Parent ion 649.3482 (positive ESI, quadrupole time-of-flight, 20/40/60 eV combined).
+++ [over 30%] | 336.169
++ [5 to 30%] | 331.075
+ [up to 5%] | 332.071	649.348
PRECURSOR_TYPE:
[2M+Na]+
Molecular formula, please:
C18H23N3O2
The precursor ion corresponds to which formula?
C36H46N6NaO4+
Formula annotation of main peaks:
336.169 C18H23N3NaO2+
